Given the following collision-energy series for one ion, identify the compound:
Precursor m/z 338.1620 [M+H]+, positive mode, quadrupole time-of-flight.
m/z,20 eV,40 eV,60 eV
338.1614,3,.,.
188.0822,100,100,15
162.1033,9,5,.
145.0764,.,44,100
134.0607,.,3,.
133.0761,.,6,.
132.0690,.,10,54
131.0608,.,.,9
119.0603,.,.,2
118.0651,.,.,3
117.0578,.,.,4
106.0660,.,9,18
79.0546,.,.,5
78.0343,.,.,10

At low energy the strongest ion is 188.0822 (C10H10N3O+), but at high energy 145.0764 (C9H9N2+) outgrows it.
Q: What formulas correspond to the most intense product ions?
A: 188.0822 C10H10N3O+; 145.0764 C9H9N2+; 132.0690 C8H8N2+; 106.0660 C7H8N+
Q: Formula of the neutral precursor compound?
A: C18H19N5O2
Q: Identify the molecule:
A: 2-{[(2-{imidazo[1,2-a]pyridin-2-yl}ethyl)carbamoyl]amino}-2-phenylacetamide
Q: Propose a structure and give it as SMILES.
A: NC(=O)C(NC(=O)NCCc1cn2ccccc2n1)c1ccccc1
